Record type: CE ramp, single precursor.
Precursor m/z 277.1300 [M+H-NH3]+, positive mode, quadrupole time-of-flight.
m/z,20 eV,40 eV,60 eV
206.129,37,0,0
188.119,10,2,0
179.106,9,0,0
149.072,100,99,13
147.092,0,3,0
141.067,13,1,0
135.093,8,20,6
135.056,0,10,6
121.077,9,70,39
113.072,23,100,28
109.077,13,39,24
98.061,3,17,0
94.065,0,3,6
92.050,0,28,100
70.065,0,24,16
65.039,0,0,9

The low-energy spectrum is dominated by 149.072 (C8H9N2O+), the high-energy spectrum by 92.050 (C6H6N+).
FRAGMENTS: 206.129 C11H16N3O+; 149.072 C8H9N2O+; 141.067 C6H9N2O2+; 135.056 C7H7N2O+; 121.077 C7H9N2+; 113.072 C5H9N2O+; 109.077 C6H9N2+; 98.061 C5H8NO+
FORMULA: C13H19N5O3
SMILES: Cc1cccc(NC(=O)CN(C)C(C)C(=O)NC(N)=O)n1
